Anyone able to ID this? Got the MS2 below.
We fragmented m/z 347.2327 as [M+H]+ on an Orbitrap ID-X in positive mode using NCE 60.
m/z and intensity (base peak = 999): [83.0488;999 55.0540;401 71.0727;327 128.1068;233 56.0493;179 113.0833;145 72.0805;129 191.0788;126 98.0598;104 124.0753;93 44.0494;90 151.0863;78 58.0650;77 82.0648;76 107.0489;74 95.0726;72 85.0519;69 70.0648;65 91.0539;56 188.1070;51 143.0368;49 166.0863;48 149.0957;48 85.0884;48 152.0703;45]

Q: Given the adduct [M+H]+, what is the neutral mass? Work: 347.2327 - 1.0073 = 346.2254 Da.
10 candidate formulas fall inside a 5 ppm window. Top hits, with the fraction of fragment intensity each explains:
C20H30N2O3 -0.6 ppm, 97%
C15H31ClN6O +1.8 ppm, 88%
C14H31N6O2P +2.3 ppm, 95%
C13H30N8OS -2.6 ppm, 93%
C13H27FN8O2 +3.8 ppm, 94%
Formula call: C20H30N2O3 | -0.6 ppm | RDBE 7
Explained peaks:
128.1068 C7H14NO+, loss of C13H17NO2
124.0753 C7H10NO+, loss of C13H21NO2
113.0833 C6H11NO+, loss of C14H20NO2
98.0598 C5H8NO+, loss of C15H23NO2
83.0488 C5H7O+, loss of C15H24N2O2
72.0805 C4H10N+, loss of C16H21NO3
71.0727 C4H9N+, loss of C16H22NO3
56.0493 C3H6N+, loss of C17H25NO3
55.0540 C4H7+, loss of C16H24N2O3
Formula C20H30N2O3 - structure C(Oc1cccc(C(C)C)c1)C(=O)N1CCN(CC)C2(CCOC2)C1.
